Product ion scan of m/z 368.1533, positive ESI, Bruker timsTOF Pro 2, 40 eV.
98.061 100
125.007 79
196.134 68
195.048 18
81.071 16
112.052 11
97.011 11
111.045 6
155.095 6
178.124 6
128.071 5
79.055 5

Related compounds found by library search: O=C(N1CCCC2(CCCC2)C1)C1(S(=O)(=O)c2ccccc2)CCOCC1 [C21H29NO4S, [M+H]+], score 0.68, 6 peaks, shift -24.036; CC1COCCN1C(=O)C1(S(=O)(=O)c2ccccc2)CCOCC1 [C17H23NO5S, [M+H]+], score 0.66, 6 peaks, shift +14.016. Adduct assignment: [M+H]+. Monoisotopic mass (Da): 367.1453. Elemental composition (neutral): C18H25NO5S. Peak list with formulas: 196.134 C11H18NO2+, 195.048 C10H11O2S+, 125.007 C6H5OS+, 98.061 C5H8NO+, 81.071 C6H9+. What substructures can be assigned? amide, sulfone, alcohol, benzene ring. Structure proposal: O=C(NC1CC(O)C1(C)C)C1(S(=O)(=O)c2ccccc2)CCOCC1.
